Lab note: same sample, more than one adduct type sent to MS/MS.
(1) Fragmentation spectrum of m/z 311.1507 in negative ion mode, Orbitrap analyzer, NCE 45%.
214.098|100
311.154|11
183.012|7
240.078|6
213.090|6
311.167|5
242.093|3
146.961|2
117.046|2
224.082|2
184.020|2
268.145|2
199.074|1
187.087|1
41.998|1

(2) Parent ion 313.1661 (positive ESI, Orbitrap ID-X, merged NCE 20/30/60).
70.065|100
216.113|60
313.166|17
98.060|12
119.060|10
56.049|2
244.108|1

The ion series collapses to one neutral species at 312.1580 from 311.1507 as [M-H]-, 312.1588 from 313.1661 as [M+H]+.
Formula: C17H20N4O2
Fragments: from the [M+H]+ precursor, 216.113 C12H14N3O+, 119.060 C7H7N2+, 98.060 C5H8NO+, 70.065 C4H8N+
Smiles: c1(CC)cc(=O)nc(-c2cccc(NC(=O)C3CCCN3)c2)[nH]1
